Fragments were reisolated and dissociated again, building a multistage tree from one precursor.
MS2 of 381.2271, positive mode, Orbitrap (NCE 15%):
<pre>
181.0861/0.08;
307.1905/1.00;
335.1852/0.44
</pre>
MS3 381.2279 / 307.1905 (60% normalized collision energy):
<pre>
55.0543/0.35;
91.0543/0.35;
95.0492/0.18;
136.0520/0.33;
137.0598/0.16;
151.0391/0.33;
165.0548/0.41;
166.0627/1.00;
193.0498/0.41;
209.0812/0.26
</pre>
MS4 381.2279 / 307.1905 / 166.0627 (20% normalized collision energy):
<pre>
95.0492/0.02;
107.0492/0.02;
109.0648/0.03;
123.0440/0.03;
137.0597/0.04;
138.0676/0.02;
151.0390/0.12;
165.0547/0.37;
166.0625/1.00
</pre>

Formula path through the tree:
C21H33O6+, minus C3H6O2 gives C18H27O4+, minus C9H17O gives C9H10O3+
1. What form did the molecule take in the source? [M+H]+
2. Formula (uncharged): C21H32O6
3. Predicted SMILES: CCCCCCCC(=O)c1cc(OC)c(OC)c(OC)c1CC(=O)OCC
4. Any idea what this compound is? Ethyl 2-(2,3,4-trimethoxy-6-(1-octanoyl)phenyl)acetate
